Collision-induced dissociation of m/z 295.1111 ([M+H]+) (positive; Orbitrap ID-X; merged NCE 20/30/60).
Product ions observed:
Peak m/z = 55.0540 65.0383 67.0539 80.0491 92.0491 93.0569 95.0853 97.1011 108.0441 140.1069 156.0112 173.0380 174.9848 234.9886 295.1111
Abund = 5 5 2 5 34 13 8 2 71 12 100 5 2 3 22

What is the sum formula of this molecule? C14H18N2O3S. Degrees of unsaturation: 7. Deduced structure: O=C(NS(=O)(=O)Cc1cccnc1)C1CCC2CC2C1.
